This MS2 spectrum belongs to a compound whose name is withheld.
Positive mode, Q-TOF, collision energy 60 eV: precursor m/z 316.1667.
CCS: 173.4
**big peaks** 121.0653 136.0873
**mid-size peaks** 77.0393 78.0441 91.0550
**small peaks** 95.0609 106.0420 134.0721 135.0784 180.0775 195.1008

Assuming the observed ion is [M+H]+, M is 316.1667 - 1.0073 = 315.1594 Da.
Candidates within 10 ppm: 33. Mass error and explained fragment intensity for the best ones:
C14H22FN3O4 0.0 ppm, 100%
C17H21N3O3 +3.6 ppm, 100%
C11H22N7O2P +6.9 ppm, 100%
C14H25N3O3S -7.1 ppm, 100%
Candidate C17H21N3O3 preferred (+3.6 ppm, RDBE 9); candidates such as C14H22FN3O4 achieve the same coverage only with more heteroatom kinds.
Fragment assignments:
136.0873 C7H10N3+, loss of C10H12O3
134.0721 C7H8N3+, loss of C10H14O3
121.0653 C8H9O+, loss of C9H13N3O2; methoxybenzyl
91.0550 C7H7+, loss of C10H15N3O3; benzyl/tropylium
77.0393 C6H5+, loss of C11H17N3O3; phenyl
Possible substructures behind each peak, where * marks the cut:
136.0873 *Cc1nnc2n1CC(*)CC2
134.0721 *Cc1nnc2n1CC(*)CC2
121.0653 *Cc1ccc(OC)cc1
91.0550 *Cc1ccc(*)cc1
Identified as methyl 3-[2-(4-methoxyphenyl)ethyl]-5H,6H,7H,8H-[1,2,4]triazolo[4,3-a]pyridine-6-carboxylate (C17H21N3O3); SMILES: COC(=O)C1CCc2nnc(CCc3ccc(OC)cc3)n2C1
